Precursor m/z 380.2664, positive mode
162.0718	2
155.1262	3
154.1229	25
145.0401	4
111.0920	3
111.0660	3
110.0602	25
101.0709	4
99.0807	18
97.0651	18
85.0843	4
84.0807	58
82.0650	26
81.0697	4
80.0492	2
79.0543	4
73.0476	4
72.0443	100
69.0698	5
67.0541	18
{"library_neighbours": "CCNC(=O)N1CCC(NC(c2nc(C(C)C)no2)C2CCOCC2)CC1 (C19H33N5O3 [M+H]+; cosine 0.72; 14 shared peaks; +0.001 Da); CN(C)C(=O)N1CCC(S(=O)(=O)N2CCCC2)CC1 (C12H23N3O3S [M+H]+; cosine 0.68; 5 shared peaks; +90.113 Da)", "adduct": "[M+H]+", "formula": "C19H33N5O3", "precursor_ion": "C19H34N5O3+", "fragments": "154.1229 C9H16NO+, 110.0602 C6H8NO+, 84.0807 C5H10N+, 82.0650 C5H8N+, 72.0443 C3H6NO+", "groups": "secondary amine, urea, piperidine", "smiles": "CC(C)c1noc(C(NC2CCN(C(=O)N(C)C)CC2)C2CCOCC2)n1", "instrument": "Bruker timsTOF Pro 2", "collision_energy": "60 eV", "ccs": "194.7"}
